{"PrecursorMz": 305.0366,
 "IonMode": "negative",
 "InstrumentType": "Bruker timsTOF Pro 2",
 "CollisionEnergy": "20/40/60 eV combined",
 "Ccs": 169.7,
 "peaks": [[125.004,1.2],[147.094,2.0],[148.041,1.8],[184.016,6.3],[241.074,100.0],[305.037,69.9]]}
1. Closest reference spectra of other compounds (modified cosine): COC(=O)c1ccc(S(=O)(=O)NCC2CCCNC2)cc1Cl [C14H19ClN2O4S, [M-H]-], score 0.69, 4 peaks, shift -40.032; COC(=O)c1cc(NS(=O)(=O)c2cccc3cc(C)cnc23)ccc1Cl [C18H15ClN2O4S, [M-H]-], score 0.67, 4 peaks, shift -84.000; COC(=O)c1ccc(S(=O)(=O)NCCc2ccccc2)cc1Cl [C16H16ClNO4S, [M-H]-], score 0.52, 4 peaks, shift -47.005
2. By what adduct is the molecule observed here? [M-H]-
3. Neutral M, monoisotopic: 306.0441
4. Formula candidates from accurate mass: C11H15ClN2O4S (-0.7 ppm), C9H14N4O4S2 (-5.8 ppm), C17H10N2O2S (-7.9 ppm), C6H13Cl2FN6O3 (+9.3 ppm); 82 CHNOPSFCl formulas within 10 ppm
5. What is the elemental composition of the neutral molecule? C11H15ClN2O4S
6. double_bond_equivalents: 5
7. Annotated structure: c1(C(=O)OC)ccc(S(=O)(=O)NCCCN)cc1Cl
